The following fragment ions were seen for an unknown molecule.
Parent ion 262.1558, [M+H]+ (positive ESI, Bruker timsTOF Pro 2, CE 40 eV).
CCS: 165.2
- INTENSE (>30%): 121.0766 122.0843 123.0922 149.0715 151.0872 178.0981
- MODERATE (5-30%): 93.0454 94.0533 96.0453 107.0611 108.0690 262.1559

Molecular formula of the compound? C14H19N3O2
Top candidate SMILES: CCc1cc(C(=O)N2CC(O)C3(CC3)C2)c(C)nn1
